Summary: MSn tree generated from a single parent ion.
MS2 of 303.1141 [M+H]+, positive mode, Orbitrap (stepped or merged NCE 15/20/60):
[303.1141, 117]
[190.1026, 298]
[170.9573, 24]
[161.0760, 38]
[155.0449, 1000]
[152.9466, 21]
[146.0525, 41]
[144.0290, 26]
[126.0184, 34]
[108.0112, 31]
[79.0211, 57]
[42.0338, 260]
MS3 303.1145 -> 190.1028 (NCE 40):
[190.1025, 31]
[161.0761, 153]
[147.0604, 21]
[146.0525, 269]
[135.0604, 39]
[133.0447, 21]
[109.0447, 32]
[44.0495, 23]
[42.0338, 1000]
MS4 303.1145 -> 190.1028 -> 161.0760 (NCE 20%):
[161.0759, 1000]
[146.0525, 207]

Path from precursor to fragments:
C16H16FN2O3+ -(C4H3NO3)-> C12H13FN+ -(CH3N)-> C11H10F+
1. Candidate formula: C16H15FN2O3
2. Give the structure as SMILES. O=C(O)c1coc(CN2CC=C(c3ccc(F)cc3)CC2)n1
